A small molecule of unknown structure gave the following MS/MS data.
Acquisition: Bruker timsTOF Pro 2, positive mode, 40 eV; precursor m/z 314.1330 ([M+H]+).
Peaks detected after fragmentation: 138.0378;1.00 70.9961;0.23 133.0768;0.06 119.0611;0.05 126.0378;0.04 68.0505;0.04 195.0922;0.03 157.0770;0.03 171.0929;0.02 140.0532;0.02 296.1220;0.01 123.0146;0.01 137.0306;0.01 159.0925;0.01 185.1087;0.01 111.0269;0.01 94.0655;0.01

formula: C17H19N3OS
smiles: CC1CN(Cc2csc(C3CC3)n2)c2ccccc2NC1=O
